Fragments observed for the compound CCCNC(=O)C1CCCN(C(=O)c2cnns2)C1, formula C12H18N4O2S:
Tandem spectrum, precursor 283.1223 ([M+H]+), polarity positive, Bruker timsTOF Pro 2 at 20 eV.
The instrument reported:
- high [above 30% of base peak]: 84.0809 [C5H10N+] 112.0763 [C6H10NO+] 169.1347 [C9H17N2O+] 197.1293 [C10H17N2O2+]
- mid [5-30%]: 111.0922 [C6H11N2+] 142.1234 [C8H16NO+] 153.1397 [C9H17N2+] 168.0483 170.0639 171.1501 [C9H19N2O+] 196.0437 213.0696 213.1068 227.1224 255.1169 283.1228 [C12H19N4O2S+]
CCS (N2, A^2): 165.1
